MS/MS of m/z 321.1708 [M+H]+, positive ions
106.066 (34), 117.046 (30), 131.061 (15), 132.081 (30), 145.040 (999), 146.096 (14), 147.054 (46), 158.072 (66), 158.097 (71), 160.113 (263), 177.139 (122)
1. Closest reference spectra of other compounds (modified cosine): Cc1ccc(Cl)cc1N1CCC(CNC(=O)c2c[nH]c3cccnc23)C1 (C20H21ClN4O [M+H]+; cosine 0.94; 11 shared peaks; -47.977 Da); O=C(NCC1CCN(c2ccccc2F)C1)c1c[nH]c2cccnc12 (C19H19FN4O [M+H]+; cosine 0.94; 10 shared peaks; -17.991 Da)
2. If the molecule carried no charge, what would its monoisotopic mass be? 320.1637
3. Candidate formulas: C19H20N4O (-0.6 ppm), C14H20F4N4 (+3.5 ppm), C16H21FN4O2 (-4.2 ppm), C13H24F4O4 (+7.7 ppm); 30 CHNOPSFCl formulas within 10 ppm
4. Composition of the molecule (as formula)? C19H20N4O
5. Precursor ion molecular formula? C19H21N4O+
6. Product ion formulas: 177.139 C11H17N2+, 160.113 C11H14N+, 145.040 C8H5N2O+
7. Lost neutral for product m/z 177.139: C8H4N2O
8. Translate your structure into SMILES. O=C(NCC1CCN(c2ccccc2)C1)c1c[nH]c2cccnc12
9. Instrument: Bruker timsTOF Pro 2
10. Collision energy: 40 eV
11. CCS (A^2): 176.7
